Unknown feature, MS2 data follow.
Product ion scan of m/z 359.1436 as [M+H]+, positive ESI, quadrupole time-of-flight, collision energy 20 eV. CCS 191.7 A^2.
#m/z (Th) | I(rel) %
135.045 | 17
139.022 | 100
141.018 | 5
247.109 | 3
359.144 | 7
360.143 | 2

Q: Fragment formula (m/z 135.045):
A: C8H7O2+
Q: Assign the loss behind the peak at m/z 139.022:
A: C12H16N2O2
Q: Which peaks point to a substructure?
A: 135.045 = methylenedioxybenzyl or methoxybenzoyl
Q: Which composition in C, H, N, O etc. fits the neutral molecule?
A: C19H22N2O3S
Q: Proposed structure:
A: COc1cccc(C(=O)N2CCN(C(=O)c3cc(C)c(C)s3)CC2)c1
Q: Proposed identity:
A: 1-(4,5-dimethylthiophene-2-carbonyl)-4-(3-methoxybenzoyl)piperazine
